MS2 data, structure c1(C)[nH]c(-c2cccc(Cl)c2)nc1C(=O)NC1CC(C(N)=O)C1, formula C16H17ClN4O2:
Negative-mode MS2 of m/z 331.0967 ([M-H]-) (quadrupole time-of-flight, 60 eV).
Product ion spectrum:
>30%: 155.0617, 191.0392 | 5-30%: 117.0466, 128.0494, 190.0297, 216.0342 | <5%: 154.0534, 180.0576, 217.0540, 260.0626
CCS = 185.5
